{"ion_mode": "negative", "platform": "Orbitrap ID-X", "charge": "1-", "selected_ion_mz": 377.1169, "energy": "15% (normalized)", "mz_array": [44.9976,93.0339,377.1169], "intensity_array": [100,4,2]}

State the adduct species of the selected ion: [M+HCOO]-. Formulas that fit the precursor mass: C13H24F3O2PS (+0.1 ppm), C17H20N2O3S (-2.3 ppm), C17H23ClF2S (+3.0 ppm); 38 CHNOPSFCl formulas within 5 ppm. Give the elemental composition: C17H20N2O3S. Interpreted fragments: 93.0339 C6H5O-. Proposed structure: c1cc(CCNC(=O)NCCOc2ccccc2)sc1C(C)=O. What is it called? 1-(2-(5-acetylthiophen-2-yl)ethyl)-3-(2-phenoxyethyl)urea.
